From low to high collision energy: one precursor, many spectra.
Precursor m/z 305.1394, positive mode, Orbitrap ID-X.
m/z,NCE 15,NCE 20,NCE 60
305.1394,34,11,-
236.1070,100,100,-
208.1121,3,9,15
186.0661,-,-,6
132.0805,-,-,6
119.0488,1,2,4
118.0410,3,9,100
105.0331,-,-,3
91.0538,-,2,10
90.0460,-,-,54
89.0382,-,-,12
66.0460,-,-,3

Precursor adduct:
[M+H]+
Product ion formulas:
236.1070 C16H14NO+; 208.1121 C15H14N+; 91.0538 C7H7+; 90.0460 C7H6+; 89.0382 C7H5+
Formula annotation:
C18H16N4O
Putative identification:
1-{4-[(1H-1,2,4-TRIAZOL-1-YL)METHYL]BENZOYL}-2,3-DIHYDRO-1H-INDOLE
In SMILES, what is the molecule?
O=C(c1ccc(Cn2cncn2)cc1)N1CCc2ccccc21
